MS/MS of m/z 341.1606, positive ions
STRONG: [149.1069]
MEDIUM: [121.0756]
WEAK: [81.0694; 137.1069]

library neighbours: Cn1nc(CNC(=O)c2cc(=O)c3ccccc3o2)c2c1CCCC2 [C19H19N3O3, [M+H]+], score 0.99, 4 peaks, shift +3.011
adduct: [M+H]+
formula: C18H20N4O3
fragments: 149.1069 C9H13N2+; 121.0756 C7H9N2+
smiles: Cn1nc(CNC(=O)Cn2c(=O)oc3ccccc32)c2c1CCCC2
instrument: Orbitrap ID-X
collision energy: NCE 60
